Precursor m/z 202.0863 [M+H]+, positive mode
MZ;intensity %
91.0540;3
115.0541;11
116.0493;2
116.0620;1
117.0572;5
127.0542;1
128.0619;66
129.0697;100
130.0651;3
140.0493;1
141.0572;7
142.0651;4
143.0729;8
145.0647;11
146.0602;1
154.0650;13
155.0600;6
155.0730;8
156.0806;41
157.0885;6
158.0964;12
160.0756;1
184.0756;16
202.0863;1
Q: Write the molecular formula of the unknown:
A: C12H11NO2
Q: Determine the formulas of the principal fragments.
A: 184.0756 C12H10NO+; 158.0964 C11H12N+; 157.0885 C11H11N+; 156.0806 C11H10N+; 155.0730 C11H9N+; 154.0650 C11H8N+; 143.0729 C10H9N+; 141.0572 C10H7N+
Q: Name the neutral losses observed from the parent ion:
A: H2O (water) to 184.0756; CO2 (carbon dioxide) to 158.0964; CH2O2 (formic acid (or H2O + CO)) to 156.0806
Q: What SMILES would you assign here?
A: Cc1nc2ccccc2c(C)c1C(=O)O
Q: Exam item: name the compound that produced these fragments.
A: 2,4-dimethylquinoline-3-carboxylic Acid
Q: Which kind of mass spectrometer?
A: Orbitrap ID-X
Q: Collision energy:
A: NCE 60%
